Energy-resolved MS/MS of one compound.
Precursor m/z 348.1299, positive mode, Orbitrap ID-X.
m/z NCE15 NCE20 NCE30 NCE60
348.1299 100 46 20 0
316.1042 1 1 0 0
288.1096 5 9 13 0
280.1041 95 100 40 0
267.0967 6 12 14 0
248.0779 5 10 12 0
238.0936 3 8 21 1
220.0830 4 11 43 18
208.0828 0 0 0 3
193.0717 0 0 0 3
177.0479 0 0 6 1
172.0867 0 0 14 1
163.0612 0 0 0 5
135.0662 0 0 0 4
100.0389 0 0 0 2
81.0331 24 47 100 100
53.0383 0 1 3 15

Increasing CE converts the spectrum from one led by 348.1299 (C15H18N5O5+) to one led by 81.0331 (C5H5O+).
ADDUCT	[M+H]+
FORMULA	C15H17N5O5
SMILES	COC(=O)Cn1c(NCc2ccco2)nc2c1c(=O)n(C)c(=O)n2C
